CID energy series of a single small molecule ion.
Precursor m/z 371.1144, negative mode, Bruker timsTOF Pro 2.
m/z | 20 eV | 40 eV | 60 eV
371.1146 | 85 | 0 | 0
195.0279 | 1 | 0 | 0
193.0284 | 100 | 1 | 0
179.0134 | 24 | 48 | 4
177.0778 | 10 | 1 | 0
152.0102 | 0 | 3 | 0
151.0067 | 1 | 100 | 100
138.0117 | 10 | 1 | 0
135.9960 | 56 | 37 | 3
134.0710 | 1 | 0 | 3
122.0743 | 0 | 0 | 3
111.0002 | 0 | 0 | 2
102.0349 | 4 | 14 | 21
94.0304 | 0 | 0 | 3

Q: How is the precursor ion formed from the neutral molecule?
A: [M-H]-
Q: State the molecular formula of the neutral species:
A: C16H17ClN8O
Q: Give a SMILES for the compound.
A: Cc1nc2n(n1)CC(NC(=O)Cn1nnc(-c3ccc(Cl)cc3)n1)CC2
